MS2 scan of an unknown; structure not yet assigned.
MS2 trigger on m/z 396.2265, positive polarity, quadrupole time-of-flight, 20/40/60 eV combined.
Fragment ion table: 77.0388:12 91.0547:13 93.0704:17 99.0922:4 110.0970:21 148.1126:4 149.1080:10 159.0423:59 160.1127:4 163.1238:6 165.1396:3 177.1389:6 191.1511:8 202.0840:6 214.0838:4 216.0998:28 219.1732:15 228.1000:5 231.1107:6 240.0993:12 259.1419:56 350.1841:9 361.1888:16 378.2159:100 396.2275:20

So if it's [M+H]+, the molecule itself is 396.2265 - 1.0073 = 395.2192 Da.
Of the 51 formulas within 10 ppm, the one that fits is C21H28F3N3O (+2.0 ppm, RDBE 8).
Candidate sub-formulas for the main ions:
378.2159 C21H27F3N3+, loss of water (H2O)
259.1419 C13H18F3N2+, loss of C8H11NO
216.0998 C11H13F3N+, loss of C10H16N2O
159.0423 C8H6F3+, loss of C13H23N3O
110.0970 C7H12N+, loss of C14H17F3N2O
Cleaved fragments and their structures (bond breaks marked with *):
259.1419 *N1CCCN(Cc2ccc(C(F)(F)F)cc2)CC1
159.0423 *Cc1ccc(C(F)(F)F)cc1
110.0970 *C1(N)CC2(CCC2)C1
Identified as 2-(4-{[4-(trifluoromethyl)phenyl]methyl}-1,4-diazepane-1-carbonyl)spiro[3.3]heptan-2-amine (C21H28F3N3O); SMILES: NC1(C(=O)N2CCCN(Cc3ccc(C(F)(F)F)cc3)CC2)CC2(CCC2)C1
